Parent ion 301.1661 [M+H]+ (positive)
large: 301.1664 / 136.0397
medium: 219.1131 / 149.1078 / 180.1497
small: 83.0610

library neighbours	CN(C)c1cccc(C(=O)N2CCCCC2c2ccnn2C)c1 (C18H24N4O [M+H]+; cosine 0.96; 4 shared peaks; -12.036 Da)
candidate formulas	C16H20N4O2 (+0.7 ppm), C13H21FN4O3 (-3.1 ppm), C11H20F4N4O (+5.0 ppm), C10H22F2N4O4 (-7.0 ppm); 27 CHNOPSFCl formulas within 10 ppm
formula	C16H20N4O2
fragments	219.1131 C12H15N2O2+; 149.1078 C9H13N2+; 136.0397 C7H6NO2+
groups	amide, methoxy, pyridine, piperidine, pyrazole
smiles	COc1ncccc1C(=O)N1CCCCC1c1ccnn1C
instrument	Bruker timsTOF Pro 2
collision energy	20 eV
ccs	170.1
